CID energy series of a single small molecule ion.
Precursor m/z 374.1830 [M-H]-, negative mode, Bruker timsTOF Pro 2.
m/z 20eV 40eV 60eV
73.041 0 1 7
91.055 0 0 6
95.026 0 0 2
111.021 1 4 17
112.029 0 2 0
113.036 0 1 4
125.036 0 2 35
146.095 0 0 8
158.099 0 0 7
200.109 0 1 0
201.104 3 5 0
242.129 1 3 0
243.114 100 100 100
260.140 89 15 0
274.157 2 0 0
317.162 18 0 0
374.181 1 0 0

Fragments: 317.162 C16H21N4O3-, 260.140 C14H18N3O2-, 243.114 C14H15N2O2-, 125.036 C5H5N2O2-, 111.021 C4H3N2O2-
Formula: C18H25N5O4
Smiles: CNC(=O)NC(=O)CN(CC(=O)NC(=O)NC)CC1(c2ccccc2)CC1
